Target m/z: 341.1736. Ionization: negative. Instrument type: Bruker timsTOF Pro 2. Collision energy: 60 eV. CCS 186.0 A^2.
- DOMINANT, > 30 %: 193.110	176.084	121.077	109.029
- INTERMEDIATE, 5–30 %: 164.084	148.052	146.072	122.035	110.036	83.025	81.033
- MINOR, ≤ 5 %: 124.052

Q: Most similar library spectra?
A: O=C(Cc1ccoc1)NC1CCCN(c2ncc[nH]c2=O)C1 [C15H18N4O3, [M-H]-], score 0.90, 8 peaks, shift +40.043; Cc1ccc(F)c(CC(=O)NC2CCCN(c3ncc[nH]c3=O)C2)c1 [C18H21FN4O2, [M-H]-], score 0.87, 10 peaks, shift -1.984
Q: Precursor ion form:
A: [M-H]-
Q: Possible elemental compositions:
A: C17H22N6O2 (+1.3 ppm), C15H32FO3PS (+4.4 ppm), C12H22F4N6O (+5.1 ppm), C10H27FN8S2 (+7.2 ppm); 46 CHNOPSFCl formulas within 10 ppm
Q: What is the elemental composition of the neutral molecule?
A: C17H22N6O2
Q: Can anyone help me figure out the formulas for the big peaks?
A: 193.110 C9H13N4O-, 176.084 C9H10N3O-, 121.077 C7H9N2-
Q: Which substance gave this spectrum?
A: N-[1-(3-oxo-3,4-dihydropyrazin-2-yl)piperidin-3-yl]-4,5,6,7-tetrahydro-2H-indazole-3-carboxamide
Q: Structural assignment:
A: O=C(NC1CCCN(c2ncc[nH]c2=O)C1)c1[nH]nc2c1CCCC2
